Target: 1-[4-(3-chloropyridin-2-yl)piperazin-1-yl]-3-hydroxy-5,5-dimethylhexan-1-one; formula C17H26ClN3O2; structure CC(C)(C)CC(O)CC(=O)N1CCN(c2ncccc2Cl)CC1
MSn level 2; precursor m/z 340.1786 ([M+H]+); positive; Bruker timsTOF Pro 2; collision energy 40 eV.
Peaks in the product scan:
83.0868 33
155.0378 999
181.0536 40
182.0496 69
198.0801 458
224.0597 83
Ion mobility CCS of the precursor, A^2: 184.7
